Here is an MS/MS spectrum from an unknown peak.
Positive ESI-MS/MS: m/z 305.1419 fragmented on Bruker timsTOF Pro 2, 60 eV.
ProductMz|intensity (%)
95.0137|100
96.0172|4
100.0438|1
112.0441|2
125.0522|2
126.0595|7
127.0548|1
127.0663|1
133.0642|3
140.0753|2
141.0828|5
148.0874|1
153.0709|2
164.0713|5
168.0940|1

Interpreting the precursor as [M+H]+ gives M = 305.1419 - 1.0073, i.e. 304.1346 Da.
Mass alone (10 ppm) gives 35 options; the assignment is C15H17FN4O2, error +3.5 ppm, RDBE 9.
Explained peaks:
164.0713 C9H10NO2+, loss of C6H8FN3
126.0595 C6H7FN2+, loss of C9H11N2O2
95.0137 C5H3O2+, loss of C10H15FN4
Fragment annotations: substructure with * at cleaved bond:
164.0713 *CCN(CC*)C(=O)c1ccco1
126.0595 *c1ncnc(CC)c1F
95.0137 *C(=O)c1ccco1
Hence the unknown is CCc1ncnc(N2CCN(C(=O)c3ccco3)CC2)c1F, corresponding to C15H17FN4O2.
